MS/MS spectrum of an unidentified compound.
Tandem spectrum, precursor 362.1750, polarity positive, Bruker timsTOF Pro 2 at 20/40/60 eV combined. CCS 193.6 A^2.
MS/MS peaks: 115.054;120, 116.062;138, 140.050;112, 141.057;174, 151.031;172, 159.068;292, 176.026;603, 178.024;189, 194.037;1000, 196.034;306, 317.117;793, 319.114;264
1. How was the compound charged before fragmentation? [M+H]+
2. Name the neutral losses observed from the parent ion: C2H7N (dimethylamine or ethylamine) to 317.117
3. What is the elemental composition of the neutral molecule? C18H24ClN5O
4. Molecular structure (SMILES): CN(C)C(CNC(=O)N1CCc2ccc(Cl)cc2C1)c1cnn(C)c1
